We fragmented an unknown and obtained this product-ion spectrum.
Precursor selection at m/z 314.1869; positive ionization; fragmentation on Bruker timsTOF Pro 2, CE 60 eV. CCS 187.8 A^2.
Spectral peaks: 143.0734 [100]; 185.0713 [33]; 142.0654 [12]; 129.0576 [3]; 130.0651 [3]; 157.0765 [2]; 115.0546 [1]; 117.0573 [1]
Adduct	[M+H]+
Neutral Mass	313.1790
Precursor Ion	C18H24N3O2+
Fragments	185.0713 C11H9N2O+, 143.0734 C10H9N+, 142.0654 C10H8N+, 129.0576 C9H7N+
Formula	C18H23N3O2
Smiles	CCCC1CN(C(=O)NCc2ccc3ncccc3c2)CCO1
